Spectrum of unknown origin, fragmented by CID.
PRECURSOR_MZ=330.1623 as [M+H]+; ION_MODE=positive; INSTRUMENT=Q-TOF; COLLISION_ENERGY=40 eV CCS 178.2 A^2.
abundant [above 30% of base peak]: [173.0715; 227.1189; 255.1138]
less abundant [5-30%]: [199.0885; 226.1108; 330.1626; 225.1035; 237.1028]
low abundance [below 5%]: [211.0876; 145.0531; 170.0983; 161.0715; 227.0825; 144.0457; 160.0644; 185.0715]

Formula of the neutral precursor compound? C18H20FN3O2. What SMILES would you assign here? O=C(C1CCN(c2ccc3cccc(O)c3n2)CC1)N1CC(F)C1.
